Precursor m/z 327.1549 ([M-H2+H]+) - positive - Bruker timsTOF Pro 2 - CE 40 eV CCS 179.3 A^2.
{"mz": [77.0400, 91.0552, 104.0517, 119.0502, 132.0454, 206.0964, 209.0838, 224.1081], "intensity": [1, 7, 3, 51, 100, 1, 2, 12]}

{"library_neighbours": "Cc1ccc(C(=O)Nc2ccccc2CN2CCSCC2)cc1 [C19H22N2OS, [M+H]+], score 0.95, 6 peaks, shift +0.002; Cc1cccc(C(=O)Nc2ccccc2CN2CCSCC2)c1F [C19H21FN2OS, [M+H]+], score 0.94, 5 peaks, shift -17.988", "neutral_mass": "328.1648", "formula": "C16H20N6O2", "fragments": "132.0454 C8H6NO+; 119.0502 C8H7O+; 91.0552 C7H7+", "smiles": "Cc1nc(NC(=O)c2ccc(CN3CCNC(=O)C3)cc2)nn1C"}
